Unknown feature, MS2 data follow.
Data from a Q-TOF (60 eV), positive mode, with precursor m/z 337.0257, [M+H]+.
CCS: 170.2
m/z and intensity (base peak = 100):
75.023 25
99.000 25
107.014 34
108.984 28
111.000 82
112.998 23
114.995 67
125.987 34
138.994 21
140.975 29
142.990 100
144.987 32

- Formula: C11H13ClN2O6S
- Inferred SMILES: CN(CC(N)=O)S(=O)(=O)c1ccc(OCC(=O)O)c(Cl)c1
